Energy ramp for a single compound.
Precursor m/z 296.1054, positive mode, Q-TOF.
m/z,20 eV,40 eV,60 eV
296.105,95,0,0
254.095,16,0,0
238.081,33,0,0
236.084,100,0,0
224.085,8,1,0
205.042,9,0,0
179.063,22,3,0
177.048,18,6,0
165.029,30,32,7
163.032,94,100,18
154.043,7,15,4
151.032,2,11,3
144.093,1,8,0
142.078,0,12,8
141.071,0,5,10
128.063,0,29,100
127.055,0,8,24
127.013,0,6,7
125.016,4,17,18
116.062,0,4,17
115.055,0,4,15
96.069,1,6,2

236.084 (C13H15ClNO+) rules the low-energy spectrum, and 128.063 (C10H8+) rules the high-energy one.
Question: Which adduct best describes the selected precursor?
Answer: [M+H]+
Question: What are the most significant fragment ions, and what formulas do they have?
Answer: 254.095 C13H17ClNO2+; 236.084 C13H15ClNO+; 179.063 C11H12Cl+; 177.048 C11H10Cl+; 163.032 C10H8Cl+; 154.043 C8H9ClN+; 151.032 C9H8Cl+; 142.078 C11H10+
Question: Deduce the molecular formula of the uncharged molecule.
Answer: C15H18ClNO3
Question: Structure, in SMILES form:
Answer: CC(=O)OCC1CCC(=O)N(C)C1c1cccc(Cl)c1
Question: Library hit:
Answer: [2-(3-chlorophenyl)-1-methyl-6-oxopiperidin-3-yl]methyl acetate
